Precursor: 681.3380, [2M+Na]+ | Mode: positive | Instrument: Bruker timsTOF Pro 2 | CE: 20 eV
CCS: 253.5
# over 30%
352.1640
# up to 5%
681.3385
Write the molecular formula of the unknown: C18H23N3O3. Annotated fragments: 352.1640 C18H23N3NaO3+. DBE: 9.
